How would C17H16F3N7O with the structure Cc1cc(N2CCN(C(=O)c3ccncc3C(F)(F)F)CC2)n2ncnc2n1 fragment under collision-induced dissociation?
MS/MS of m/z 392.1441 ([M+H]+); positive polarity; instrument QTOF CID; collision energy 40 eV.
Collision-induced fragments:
               m/z Relative intensity
=====================================
           392.145                 35
           243.075                100
           176.094                  7
           174.017                 36
           146.022                  5
CCS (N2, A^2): 185.5
